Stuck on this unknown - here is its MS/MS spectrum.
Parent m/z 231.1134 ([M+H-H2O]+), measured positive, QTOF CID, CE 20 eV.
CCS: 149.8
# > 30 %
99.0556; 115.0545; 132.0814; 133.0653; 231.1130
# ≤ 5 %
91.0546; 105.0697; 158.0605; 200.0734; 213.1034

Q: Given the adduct [M+H-H2O]+, what is the neutral mass? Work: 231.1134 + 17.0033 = 248.1167 Da.
My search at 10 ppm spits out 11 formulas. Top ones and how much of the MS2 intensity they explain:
C10H17FN2O4 -2.2 ppm, 18%
C13H16N2O3 +2.4 ppm, 99%
C8H17ClN6O +5.8 ppm, 49%
C7H17N6O2P +6.6 ppm, 99%
Rather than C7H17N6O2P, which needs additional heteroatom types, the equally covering C13H16N2O3 is selected (+2.4 ppm, RDBE 7).
Top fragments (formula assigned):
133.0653 C9H9O+, loss of C4H6N2O
132.0814 C9H10N+, loss of C4H5NO2
115.0545 C9H7+, loss of C4H8N2O2
105.0697 C8H9+, loss of C5H6N2O2
99.0556 C4H7N2O+, loss of C9H8O
Product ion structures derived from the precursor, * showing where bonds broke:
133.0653 *C1c2ccccc2CC1O
132.0814 *NC1c2ccccc2CC1*
115.0545 *C1Cc2ccccc2C1*
Formula C13H16N2O3 - structure CNC(=O)CC(=O)NC1c2ccccc2CC1O.
